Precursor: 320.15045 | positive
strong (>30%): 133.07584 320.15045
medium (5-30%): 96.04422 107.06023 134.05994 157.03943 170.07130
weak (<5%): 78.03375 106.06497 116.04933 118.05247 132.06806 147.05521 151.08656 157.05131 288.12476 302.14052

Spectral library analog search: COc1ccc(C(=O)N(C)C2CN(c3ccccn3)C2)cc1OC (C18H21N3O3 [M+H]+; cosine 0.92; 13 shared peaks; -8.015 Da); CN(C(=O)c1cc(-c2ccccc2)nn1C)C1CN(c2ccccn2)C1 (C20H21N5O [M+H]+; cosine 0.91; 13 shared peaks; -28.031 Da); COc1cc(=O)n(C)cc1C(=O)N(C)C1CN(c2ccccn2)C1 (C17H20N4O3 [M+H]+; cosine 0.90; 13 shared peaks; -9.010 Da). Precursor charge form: [M+H]+. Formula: C18H17N5O. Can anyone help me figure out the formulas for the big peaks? 170.07130 C10H8N3+; 157.03943 C9H5N2O+; 133.07584 C8H9N2+; 107.06023 C6H7N2+; 96.04422 C5H6NO+. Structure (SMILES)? c1cnc2cc(C(=O)N(C)C3CN(c4ccccn4)C3)ccc2n1. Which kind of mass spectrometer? Orbitrap ID-X. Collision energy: stepped or merged NCE 20/45/60.
